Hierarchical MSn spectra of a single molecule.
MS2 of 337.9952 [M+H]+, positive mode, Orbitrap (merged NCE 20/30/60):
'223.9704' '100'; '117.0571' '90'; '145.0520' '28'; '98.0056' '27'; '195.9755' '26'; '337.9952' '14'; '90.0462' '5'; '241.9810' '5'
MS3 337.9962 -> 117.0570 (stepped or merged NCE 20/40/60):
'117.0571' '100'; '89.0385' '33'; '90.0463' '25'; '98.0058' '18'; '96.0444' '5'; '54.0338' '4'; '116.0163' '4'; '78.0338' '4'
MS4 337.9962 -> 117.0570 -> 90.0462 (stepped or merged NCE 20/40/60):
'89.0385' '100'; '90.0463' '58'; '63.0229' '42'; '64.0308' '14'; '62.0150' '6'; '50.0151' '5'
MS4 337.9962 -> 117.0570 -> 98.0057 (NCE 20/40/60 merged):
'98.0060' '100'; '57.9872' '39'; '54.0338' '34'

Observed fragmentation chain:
C13H13BrN3OS+ -(C5H6BrN2OS)-> C8H7N+ -(CHN)-> C7H6+
1. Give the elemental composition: C13H12BrN3OS
2. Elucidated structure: O=C(NCc1nccs1)c1cc(Br)cnc1C1CC1
